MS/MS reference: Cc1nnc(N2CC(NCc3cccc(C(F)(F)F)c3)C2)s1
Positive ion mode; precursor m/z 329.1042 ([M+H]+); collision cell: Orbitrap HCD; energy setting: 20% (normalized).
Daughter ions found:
329.1040 | 100
154.0430 | 25
214.0837 | 13
206.0270 | 7
159.0415 | 6
128.0275 | 5
81.0332 | 5
116.0274 | 4
